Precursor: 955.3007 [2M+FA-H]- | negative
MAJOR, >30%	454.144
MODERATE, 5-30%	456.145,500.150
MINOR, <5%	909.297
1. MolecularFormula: C23H25N3O5S
2. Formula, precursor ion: C47H51N6O12S2-
3. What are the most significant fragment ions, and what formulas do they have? 454.144 C23H24N3O5S-
4. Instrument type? Bruker timsTOF Pro 2
5. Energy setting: 20 eV
6. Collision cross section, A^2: 286.5
